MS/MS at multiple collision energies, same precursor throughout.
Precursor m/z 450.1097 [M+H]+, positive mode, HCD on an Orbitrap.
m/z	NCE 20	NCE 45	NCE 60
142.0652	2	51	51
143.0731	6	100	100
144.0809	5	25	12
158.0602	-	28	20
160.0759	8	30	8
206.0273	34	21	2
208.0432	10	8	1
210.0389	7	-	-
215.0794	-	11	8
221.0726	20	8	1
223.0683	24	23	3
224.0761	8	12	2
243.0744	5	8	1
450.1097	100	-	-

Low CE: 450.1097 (C21H19F3N3O3S+) most intense. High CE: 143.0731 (C10H9N+) most intense.
- Assign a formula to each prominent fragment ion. 223.0683 C11H9F2N2O+, 215.0794 C10H10F3N2+, 206.0273 C10H8NO2S+, 160.0759 C10H10NO+, 158.0602 C10H8NO+, 144.0809 C10H10N+, 143.0731 C10H9N+, 142.0652 C10H8N+
- Write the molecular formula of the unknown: C21H18F3N3O3S
- Which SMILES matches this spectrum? Cc1ccc2ncccc2c1S(=O)(=O)N1CCNC(=O)C1c1ccc(C(F)(F)F)cc1
